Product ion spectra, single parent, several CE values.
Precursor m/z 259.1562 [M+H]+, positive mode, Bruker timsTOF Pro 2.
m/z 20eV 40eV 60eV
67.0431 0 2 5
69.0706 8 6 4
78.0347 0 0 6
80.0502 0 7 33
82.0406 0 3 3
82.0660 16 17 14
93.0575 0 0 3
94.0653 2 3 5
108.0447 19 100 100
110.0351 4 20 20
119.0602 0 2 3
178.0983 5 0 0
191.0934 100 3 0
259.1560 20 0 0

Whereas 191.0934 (C9H11N4O+) is the most intense fragment under gentle conditions, 108.0447 (C6H6NO+) prevails under harsh ones.
FRAGMENTS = 191.0934 C9H11N4O+, 110.0351 C4H4N3O+, 108.0447 C6H6NO+, 82.0660 C5H8N+, 80.0502 C5H6N+
FORMULA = C14H18N4O
SMILES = CC(C1CC1)n1cc(NC(=O)c2cccn2C)cn1
